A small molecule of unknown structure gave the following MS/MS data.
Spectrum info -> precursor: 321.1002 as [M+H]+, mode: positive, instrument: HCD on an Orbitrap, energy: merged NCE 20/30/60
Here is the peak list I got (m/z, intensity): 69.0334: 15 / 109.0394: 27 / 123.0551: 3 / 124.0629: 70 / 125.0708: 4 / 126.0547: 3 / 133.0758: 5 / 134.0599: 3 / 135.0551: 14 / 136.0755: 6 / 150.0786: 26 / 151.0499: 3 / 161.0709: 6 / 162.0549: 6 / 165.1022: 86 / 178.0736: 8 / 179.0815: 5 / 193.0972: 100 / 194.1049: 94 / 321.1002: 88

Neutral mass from [M+H]+: 321.1002 - 1.0073 = 320.0929 Da.
34 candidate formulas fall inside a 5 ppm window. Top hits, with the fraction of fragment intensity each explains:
C16H17ClN2O3 +0.5 ppm, 100%
C11H14F2N4O5 -0.9 ppm, 100%
C15H17N2O4P +1.0 ppm, 100%
Spectrum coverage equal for C16H17ClN2O3 and C11H14F2N4O5. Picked C16H17ClN2O3, +0.5 ppm, RDBE 9.
Which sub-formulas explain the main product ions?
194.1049 C10H14N2O2+, loss of C6H4ClO
193.0972 C10H13N2O2+, loss of C6H5ClO
178.0736 C9H10N2O2+, loss of C7H8ClO
165.1022 C9H13N2O+, loss of C7H5ClO2
150.0786 C8H10N2O+, loss of C8H8ClO2
135.0551 C7H7N2O+, loss of C9H11ClO2
124.0629 C6H8N2O+, loss of C10H10ClO2
109.0394 C5H5N2O+, loss of C11H13ClO2
69.0334 C4H5O+, loss of C12H13ClN2O2
Here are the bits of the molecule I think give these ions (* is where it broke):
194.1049 *C(C)(C)C(=O)Nc1ccc(OC)nc1
193.0972 *C(C)(C)C(=O)Nc1ccc(OC)nc1
165.1022 *c1ccc(NC(=O)C(*)(C)C)cn1
124.0629 *Nc1ccc(OC)nc1
All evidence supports C16H17ClN2O3 with the connectivity COc1ccc(NC(=O)C(C)(C)Oc2ccc(Cl)cc2)cn1.
